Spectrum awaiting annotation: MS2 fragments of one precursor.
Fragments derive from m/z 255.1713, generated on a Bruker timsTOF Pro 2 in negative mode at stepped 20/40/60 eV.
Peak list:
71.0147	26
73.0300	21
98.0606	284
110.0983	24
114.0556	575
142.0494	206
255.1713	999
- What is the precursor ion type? [M-H]-
- What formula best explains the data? C13H24N2O3
- What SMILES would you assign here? CC(C(=O)O)N(C)CC(=O)N1C(C)CCCC1C
